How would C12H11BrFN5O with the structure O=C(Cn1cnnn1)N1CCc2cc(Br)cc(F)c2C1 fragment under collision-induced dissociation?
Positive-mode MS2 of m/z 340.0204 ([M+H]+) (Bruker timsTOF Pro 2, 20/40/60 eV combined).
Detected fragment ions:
weak:
163.0784,122.0536
medium:
133.0456,312.0150,225.9664,149.0640,242.0001,136.0695,212.9695
strong:
227.9829,134.0529,148.0564
CCS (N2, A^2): 267.0
